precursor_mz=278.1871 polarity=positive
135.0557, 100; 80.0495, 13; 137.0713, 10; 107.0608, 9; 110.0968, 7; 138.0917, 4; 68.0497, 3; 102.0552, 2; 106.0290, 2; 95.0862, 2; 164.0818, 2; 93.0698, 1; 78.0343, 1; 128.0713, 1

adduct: [M+H]+
neutral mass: 277.1790
candidate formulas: C15H23N3O2 (+2.9 ppm), C13H28NO3P (-3.1 ppm), C12H27N3O2S (-9.3 ppm); 8 CHNOPSFCl formulas within 10 ppm
formula: C15H23N3O2
fragments: 137.0713 C7H9N2O+; 135.0557 C7H7N2O+; 110.0968 C7H12N+; 107.0608 C6H7N2+; 80.0495 C5H6N+
name: 5-[3-(methoxymethyl)azepane-1-carbonyl]-N-methylpyridin-2-amine
smiles: CNc1ccc(C(=O)N2CCCCC(COC)C2)cn1
instrument: Bruker timsTOF Pro 2
collision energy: 40 eV
ccs: 167.4
